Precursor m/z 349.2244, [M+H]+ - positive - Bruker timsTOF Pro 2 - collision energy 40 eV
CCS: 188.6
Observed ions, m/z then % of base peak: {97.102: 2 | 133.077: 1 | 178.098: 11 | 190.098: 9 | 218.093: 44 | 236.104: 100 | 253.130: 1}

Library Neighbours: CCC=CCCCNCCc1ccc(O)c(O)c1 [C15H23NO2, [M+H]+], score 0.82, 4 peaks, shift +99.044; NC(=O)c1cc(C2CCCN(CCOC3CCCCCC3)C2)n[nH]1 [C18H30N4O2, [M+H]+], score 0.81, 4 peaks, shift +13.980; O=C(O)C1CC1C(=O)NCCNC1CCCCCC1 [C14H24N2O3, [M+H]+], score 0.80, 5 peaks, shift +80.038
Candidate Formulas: C18H28N4O3 (+2.8 ppm), C15H32N4O3S (-6.9 ppm), C16H27F3N4O (+9.8 ppm); 21 CHNOPSFCl formulas within 10 ppm
Formula: C18H28N4O3
Fragments: 236.104 C11H14N3O3+; 218.093 C11H12N3O2+; 178.098 C9H12N3O+
Smiles: CC1CCCC(OCC(=O)N2CCCC(c3cc(C(N)=O)[nH]n3)C2)C1
